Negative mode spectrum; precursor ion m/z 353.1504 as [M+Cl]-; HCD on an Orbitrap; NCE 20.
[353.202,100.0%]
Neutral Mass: 318.1804
Formula: C15H22N6O2
Rdbe: 8
